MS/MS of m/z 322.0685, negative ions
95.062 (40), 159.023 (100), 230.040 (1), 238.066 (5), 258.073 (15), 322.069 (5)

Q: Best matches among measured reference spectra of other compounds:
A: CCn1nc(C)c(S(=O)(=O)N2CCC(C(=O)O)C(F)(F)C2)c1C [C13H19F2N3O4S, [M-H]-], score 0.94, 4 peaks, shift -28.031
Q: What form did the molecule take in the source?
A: [M-H]-
Q: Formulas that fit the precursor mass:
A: C19H11F2NO2 (0.0 ppm), C11H15F2N3O4S (+2.0 ppm), C10H18Cl2F3N3O (-6.6 ppm), C25H9N (+7.0 ppm), C9H14F5N3O2S (+9.6 ppm); 75 CHNOPSFCl formulas within 10 ppm
Q: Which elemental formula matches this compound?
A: C11H15F2N3O4S
Q: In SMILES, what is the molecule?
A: CCn1cc(S(=O)(=O)N2CCC(C(=O)O)C(F)(F)C2)cn1
Q: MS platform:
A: Bruker timsTOF Pro 2
Q: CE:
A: 20/40/60 eV combined
Q: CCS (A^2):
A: 163.6
